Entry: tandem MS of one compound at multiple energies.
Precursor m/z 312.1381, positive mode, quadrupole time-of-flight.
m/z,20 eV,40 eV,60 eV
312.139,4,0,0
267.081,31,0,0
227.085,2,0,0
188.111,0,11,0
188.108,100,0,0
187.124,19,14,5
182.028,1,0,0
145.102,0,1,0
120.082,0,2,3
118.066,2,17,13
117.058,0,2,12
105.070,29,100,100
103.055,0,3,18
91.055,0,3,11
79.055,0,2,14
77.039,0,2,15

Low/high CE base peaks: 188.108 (C12H14NO+) / 105.070 (C8H9+).
1. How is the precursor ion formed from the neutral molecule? [M+H]+
2. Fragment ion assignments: 267.081 C12H15N2O3S+; 188.108 C12H14NO+; 187.124 C12H15N2+; 118.066 C8H8N+; 117.058 C8H7N+; 105.070 C8H9+; 103.055 C8H7+; 91.055 C7H7+
3. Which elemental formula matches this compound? C14H21N3O3S
4. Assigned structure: CN(C)S(=O)(=O)NCc1ccccc1CN1CCCC1=O
